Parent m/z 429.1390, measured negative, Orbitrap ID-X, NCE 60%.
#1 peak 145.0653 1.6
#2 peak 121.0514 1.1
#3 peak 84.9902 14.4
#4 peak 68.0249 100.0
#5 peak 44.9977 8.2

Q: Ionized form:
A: [M+HCOO]-
Q: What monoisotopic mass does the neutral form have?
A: 384.1409
Q: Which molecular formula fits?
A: C17H19F3N4O3
Q: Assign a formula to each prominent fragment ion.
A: 84.9902 CF3O-; 68.0249 C2H2N3-
Q: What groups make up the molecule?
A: amide, benzene ring, trifluoromethyl
Q: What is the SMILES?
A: O=C(CCn1ccnn1)NC1(c2cccc(OC(F)(F)F)c2)CCOCC1
